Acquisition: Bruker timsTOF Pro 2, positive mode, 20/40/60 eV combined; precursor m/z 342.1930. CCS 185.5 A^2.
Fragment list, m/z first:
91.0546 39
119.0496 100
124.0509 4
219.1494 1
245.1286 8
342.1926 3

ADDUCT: [M+H]+
FORMULA: C18H23N5O2
SMILES: Cc1ccccc1C(=O)NC1CCN(C(=O)Nc2cnn(C)c2)CC1
